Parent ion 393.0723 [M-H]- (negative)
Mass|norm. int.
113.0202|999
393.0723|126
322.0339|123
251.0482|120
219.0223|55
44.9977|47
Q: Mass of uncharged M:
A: 394.0799
Q: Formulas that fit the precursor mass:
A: C16H18F4N2OS2 (-0.2 ppm), C18H16F2N2O4S (-0.8 ppm), C13H23Cl2F2N2O3P (+1.1 ppm); 111 CHNOPSFCl formulas within 5 ppm
Q: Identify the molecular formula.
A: C18H16F2N2O4S
Q: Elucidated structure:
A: COC(=O)c1c(NC(=O)c2c(F)cccc2F)sc2c1CCN(C(C)=O)C2
Q: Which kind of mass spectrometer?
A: Orbitrap ID-X
Q: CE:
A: NCE 30%
